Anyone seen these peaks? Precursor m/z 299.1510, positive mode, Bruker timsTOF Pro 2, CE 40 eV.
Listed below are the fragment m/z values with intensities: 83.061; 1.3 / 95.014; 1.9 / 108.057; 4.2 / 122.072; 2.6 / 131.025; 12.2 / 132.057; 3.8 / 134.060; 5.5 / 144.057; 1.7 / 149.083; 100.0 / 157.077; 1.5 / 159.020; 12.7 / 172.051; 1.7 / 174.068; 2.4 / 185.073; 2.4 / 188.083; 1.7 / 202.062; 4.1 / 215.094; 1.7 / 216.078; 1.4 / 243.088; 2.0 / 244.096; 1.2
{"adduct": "[M+H]+", "formula": "C16H18N4O2", "precursor_ion": "C16H19N4O2+", "fragments": "159.020 C8H3N2O2+, 149.083 C7H9N4+, 131.025 C7H3N2O+", "smiles": "C1CN(CC(=C)C)CCN1c1oc(-c2ccco2)nc1C#N"}
